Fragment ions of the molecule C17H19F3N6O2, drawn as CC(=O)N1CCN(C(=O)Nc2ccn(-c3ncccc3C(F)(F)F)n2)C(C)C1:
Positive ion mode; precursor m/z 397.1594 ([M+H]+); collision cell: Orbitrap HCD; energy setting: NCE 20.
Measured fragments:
masses <- c(127.0866, 143.1180, 169.0973, 255.0493, 397.1598, 101.1073, 187.1080, 210.1238, 235.0432, 86.0600, 126.0914)
heights <- c(100, 81, 51, 29, 21, 6, 5, 3, 2, 2, 2)
annotation <- c("C6H11N2O+", "C7H15N2O+", "C8H13N2O2+", "C10H6F3N4O+", "C17H20F3N6O2+", "C5H13N2+", NA, NA, NA, "C4H8NO+", "C7H12NO+")
